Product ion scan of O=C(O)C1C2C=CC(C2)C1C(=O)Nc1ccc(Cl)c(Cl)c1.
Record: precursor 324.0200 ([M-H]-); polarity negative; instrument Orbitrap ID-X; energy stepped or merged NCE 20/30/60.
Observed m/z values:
peaks:
  91.0550: 3
  119.0500: 4
  123.9958: 2
  159.9724: 100
  163.0399: 8
  213.9829: 26
  257.9726: 16
  280.0297: 2
  324.0202: 10
